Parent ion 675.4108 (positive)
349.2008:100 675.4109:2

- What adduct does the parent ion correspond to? [2M+Na]+
- Proposed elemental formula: C19H26N4O
- Instrument: Bruker timsTOF Pro 2
- Collision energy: stepped 20/40/60 eV
- Collision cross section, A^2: 265.9
